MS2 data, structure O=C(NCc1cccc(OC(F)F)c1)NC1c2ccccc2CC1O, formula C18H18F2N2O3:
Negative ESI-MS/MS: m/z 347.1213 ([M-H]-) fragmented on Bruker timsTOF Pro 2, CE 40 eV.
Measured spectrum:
ProductMz | 130.066 | 120.048 | 146.060 | 148.074 | 148.079 | 120.045 | 122.060 | 131.063 | 170.040 | 120.054 | 170.042 | 148.040 | 118.064 | 148.042 | 107.052 | 128.050
height | 1000 | 392 | 158 | 150 | 123 | 106 | 105 | 99 | 97 | 78 | 58 | 47 | 36 | 27 | 24 | 21
CCS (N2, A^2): 178.0
